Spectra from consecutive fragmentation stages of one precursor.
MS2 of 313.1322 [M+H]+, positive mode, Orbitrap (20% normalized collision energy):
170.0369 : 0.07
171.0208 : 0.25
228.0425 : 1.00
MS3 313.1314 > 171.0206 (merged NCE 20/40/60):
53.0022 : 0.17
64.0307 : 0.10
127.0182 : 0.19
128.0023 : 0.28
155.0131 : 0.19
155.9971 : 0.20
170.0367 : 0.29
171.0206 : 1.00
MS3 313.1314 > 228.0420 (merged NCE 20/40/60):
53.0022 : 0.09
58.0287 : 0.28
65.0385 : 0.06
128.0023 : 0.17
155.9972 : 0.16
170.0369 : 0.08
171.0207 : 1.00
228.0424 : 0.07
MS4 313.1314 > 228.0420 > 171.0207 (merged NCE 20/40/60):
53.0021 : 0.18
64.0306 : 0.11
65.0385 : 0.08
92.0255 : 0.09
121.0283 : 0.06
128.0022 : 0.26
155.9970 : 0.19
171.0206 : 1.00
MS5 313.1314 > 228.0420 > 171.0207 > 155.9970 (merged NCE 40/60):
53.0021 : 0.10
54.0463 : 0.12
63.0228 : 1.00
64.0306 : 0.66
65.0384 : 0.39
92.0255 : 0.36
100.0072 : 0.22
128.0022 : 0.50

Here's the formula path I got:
C15H22ClN2O3+ -(C7H14N2O)-> C8H8ClO2+
C15H22ClN2O3+ -(C5H11N)-> C10H11ClNO3+ -(C2H3NO)-> C8H8ClO2+ -(CH3)-> C7H5ClO2+
FORMULA: C15H21ClN2O3
SMILES: COc1cc(CNC2CCCC2)cc(Cl)c1OCC(N)=O
NAME: 2-{2-chloro-4-[(cyclopentylamino)methyl]-6-methoxyphenoxy}acetamide
